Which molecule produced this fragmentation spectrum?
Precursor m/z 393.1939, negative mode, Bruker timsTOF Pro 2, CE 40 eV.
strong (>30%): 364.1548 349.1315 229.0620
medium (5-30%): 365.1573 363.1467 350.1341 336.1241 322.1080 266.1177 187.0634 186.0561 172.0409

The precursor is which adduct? [M-H]-. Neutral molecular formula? C22H26N4O3. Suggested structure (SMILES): CCOc1cc2c(c3[nH]c(C(=O)NCc4ccc(N(C)C)nc4)cc13)OC(C)C2. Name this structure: N-{[6-(dimethylamino)pyridin-3-yl]methyl}-5-ethoxy-2-methyl-2H,3H,8H-furo[3,2-g]indole-7-carboxamide.
